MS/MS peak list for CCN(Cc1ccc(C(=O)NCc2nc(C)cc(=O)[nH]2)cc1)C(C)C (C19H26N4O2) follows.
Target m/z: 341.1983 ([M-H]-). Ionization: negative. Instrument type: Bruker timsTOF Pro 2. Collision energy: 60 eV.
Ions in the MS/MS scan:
#1 (93.0086 : 2) C4HN2O-
#2 (108.0339 : 5) C5H4N2O-
#3 (109.0407 : 100) C5H5N2O-
#4 (122.0491 : 4) C6H6N2O-
#5 (134.0366 : 6) C6H4N3O-
#6 (136.0514 : 31) C6H6N3O-
#7 (137.0593 : 14)
#8 (164.0466 : 19) C7H6N3O2-
#9 (237.0910 : 4)
#10 (255.1018 : 37) C14H13N3O2-
#11 (283.1211 : 10) C15H15N4O2-
#12 (297.1387 : 5) C16H17N4O2-
CCS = 201.5
